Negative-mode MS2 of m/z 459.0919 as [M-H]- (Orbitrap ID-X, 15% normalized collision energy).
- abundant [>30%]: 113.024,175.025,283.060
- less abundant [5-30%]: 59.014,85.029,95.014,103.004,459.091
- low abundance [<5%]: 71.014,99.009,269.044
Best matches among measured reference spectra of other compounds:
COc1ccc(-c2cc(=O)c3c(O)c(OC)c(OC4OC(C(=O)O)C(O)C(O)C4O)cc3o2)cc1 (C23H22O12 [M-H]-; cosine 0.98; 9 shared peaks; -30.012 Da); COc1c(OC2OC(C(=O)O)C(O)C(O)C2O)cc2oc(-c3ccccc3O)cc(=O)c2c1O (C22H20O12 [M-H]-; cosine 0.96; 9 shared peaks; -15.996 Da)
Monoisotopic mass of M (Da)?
460.1006
Formula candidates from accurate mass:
C15H16F3N8O4P (+1.6 ppm), C22H20O11 (-3.0 ppm), C25H15F3N4S (+4.8 ppm); 198 CHNOPSFCl formulas within 5 ppm
Formula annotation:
C22H20O11
Do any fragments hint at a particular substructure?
175.025 = glucuronate minus water, 113.024 = hexuronic-acid or hexose ring fragment, 59.014 = acetate or sugar cross-ring ion
Biosynthetic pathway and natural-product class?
Shikimates and Phenylpropanoids; Flavonoids; Flavones
Name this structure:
Wogonoside
Structure, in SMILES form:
COc1c(OC2OC(C(=O)O)C(O)C(O)C2O)cc(O)c2c(=O)cc(-c3ccccc3)oc12
